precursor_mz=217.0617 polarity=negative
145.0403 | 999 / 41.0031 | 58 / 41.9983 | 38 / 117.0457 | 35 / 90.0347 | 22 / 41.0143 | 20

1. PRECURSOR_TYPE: [M-H]-
2. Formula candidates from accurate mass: C9H12F2N2S (+0.2 ppm), C11H10N2O3 (-0.8 ppm), C8H14ClF3O (+2.1 ppm), C7H14F3O2P (+2.9 ppm), C6H11ClN6O (+3.2 ppm)
3. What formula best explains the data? C11H10N2O3
4. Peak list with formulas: 145.0403 C8H5N2O-; 117.0457 C7H5N2-; 41.0031 C2HO-
5. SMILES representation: O=C(O)CCn1ncc(=O)c2ccccc21
6. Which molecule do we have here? 3-(4-oxocinnolin-1(4H)-yl)propanoic acid
7. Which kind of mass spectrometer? Orbitrap ID-X, MSn scans merged into one pseudo-MS2
8. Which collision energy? NCE 15/20/40/60 merged
